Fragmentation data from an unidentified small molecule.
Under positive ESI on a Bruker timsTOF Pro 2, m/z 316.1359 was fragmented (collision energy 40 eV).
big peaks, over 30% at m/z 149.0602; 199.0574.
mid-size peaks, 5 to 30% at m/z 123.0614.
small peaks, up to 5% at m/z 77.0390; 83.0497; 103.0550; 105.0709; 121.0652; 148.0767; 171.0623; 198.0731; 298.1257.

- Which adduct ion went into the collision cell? [M+H]+
- what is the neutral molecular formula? C15H19F2NO4
- Inferred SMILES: Cc1cc(C(=O)NC2(CO)CCOC2)cc(C)c1OC(F)F
